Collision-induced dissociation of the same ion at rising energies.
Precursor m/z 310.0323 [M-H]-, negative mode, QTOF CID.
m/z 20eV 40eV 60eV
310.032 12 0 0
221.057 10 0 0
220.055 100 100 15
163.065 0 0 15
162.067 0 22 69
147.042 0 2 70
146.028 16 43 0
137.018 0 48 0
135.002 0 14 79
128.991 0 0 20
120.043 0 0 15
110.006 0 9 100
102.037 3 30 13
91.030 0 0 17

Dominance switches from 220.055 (C10H10N3OS-) to 110.006 (C5H4NS-) across the collision energy range.
Question: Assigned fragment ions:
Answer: 220.055 C10H10N3OS-, 146.028 C5H8NO2S-, 137.018 C6H5N2S-, 135.002 C6H3N2S-, 110.006 C5H4NS-, 102.037 C4H8NS-
Question: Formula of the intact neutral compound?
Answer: C12H13N3O3S2
Question: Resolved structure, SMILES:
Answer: O=C(Cc1cn2ccsc2n1)NC1(C(=O)O)CCSC1
